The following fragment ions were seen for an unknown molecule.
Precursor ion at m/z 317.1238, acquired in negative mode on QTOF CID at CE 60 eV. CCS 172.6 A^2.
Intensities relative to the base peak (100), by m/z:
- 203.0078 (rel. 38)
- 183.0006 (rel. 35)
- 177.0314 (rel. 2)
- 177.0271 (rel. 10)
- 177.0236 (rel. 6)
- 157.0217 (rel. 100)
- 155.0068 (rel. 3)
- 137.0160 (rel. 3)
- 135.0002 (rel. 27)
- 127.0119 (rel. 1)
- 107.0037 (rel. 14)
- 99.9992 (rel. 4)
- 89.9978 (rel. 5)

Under [M-H]-, neutral M equals 317.1238 + 1.0073 = 318.1311 Da.
Formula: C13H17F3N4O2, +2.3 ppm, RDBE 6 (one of 46 candidates at 10 ppm).
Consistent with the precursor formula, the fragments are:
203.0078 C7H2F3N2O2-, loss of C6H14N2
183.0006 C7HF2N2O2-, loss of C6H15FN2
157.0217 C6H3F2N2O-, loss of C7H13FN2O
137.0160 C6H2FN2O-, loss of C7H14F2N2O
89.9978 C5NO-, loss of C8H16F3N3O
The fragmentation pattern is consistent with C1(NC(=O)Nc2cc(C(F)(F)F)c[nH]c2=O)CCCN(C)C1, formula C13H17F3N4O2.
Stereochemistry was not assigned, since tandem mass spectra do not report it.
